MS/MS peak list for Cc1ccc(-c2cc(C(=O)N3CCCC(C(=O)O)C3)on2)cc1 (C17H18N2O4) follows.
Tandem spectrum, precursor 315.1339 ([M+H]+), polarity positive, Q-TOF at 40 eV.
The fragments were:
+++ (30-100%): 130.0661	158.0611
++ (5-30%): 84.0818	91.0550
+ (0-5%): 103.0552	112.0766
